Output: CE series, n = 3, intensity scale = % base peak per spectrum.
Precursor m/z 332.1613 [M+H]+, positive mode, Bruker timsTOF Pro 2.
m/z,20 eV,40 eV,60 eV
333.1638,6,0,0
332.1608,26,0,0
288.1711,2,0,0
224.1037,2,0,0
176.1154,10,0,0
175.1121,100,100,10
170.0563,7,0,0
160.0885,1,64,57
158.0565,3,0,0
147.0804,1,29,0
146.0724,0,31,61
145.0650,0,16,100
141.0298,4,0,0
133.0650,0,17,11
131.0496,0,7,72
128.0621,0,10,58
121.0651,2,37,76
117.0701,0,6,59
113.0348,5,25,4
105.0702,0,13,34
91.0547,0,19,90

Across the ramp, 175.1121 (C12H15O+) is the base peak at the low end and 145.0650 (C10H9O+) at the high end.
- Fragment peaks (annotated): 175.1121 C12H15O+, 147.0804 C10H11O+, 145.0650 C10H9O+, 133.0650 C9H9O+, 131.0496 C9H7O+, 128.0621 C10H8+, 121.0651 C8H9O+, 117.0701 C9H9+
- Composition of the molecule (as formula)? C17H21N3O4
- Enter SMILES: COc1cccc(C2CC(C)CN2C(=O)Cn2nc(C)oc2=O)c1
